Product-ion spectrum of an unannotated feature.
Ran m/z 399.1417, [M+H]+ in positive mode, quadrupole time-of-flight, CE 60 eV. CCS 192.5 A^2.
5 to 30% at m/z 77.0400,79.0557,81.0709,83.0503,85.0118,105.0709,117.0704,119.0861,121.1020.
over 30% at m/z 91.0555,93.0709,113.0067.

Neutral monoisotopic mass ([M+H]+): 399.1417 - 1.0073 = 398.1344 Da
Taking C18H26N2O4S2 from the 159 candidates at 10 ppm (+2.6 ppm error, RDBE 7).
Explaining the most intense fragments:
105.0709 C8H9+, loss of C10H18N2O4S2
93.0709 C7H9+, loss of C11H18N2O4S2
91.0555 C7H7+, loss of C11H20N2O4S2
85.0118 C4H5S+, loss of C14H22N2O4S
81.0709 C6H9+, loss of C12H18N2O4S2
79.0557 C6H7+, loss of C12H20N2O4S2
77.0400 C6H5+, loss of C12H22N2O4S2
Answer: C18H26N2O4S2, CS(=O)(=O)c1ccc(CNC(=O)N2CC3(CCC3)C2C2CCOCC2)s1
